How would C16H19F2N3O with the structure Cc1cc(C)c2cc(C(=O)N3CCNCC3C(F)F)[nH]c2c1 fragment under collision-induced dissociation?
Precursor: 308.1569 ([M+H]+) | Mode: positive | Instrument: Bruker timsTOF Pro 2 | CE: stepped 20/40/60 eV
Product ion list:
Minor: m/z 115.055 [C9H7+] 91.055
Intermediate: m/z 144.081 [C10H10N+]
Dominant: m/z 172.076 [C11H10NO+] 117.070
Ion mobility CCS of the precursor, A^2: 179.6
